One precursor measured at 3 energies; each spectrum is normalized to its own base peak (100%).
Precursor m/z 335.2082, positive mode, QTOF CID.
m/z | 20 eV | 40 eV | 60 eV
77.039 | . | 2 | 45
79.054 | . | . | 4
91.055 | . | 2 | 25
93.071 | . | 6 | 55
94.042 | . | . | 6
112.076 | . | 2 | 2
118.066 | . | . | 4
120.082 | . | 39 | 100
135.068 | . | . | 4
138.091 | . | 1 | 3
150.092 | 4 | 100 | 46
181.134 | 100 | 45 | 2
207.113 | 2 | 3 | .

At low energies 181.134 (C10H17N2O+) dominates the spectrum; 120.082 (C8H10N+) does so at high energies.
ADDUCT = [M+H]+
FORMULA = C17H26N4O3
SMILES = CCN1CC(NC(=O)N(C)Cc2ncc(C)c(OC)c2C)CC1=O
NAME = 3-(1-ethyl-5-oxopyrrolidin-3-yl)-1-[(4-methoxy-3,5-dimethylpyridin-2-yl)methyl]-1-methylurea
